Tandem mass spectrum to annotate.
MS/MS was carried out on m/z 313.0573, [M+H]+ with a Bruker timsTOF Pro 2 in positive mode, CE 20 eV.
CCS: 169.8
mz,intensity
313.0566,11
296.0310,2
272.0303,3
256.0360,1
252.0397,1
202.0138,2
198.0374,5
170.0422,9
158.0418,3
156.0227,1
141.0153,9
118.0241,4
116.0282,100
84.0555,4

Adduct [M+H]+ -> M = 313.0573 - 1.0073 = 312.0500 Da
formula_candidates=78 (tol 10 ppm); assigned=C12H10F2N4O2S; error=+2.5 ppm; rdbe=9
Which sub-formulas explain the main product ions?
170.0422 C8H6F2NO+, loss of C4H5N3OS
141.0153 C7H3F2O+, loss of C5H8N4OS
116.0282 C3H6N3S+, loss of C9H5F2NO2
Annotation: Cc1nsc(NC(=O)CNC(=O)c2cc(F)cc(F)c2)n1, C12H10F2N4O2S
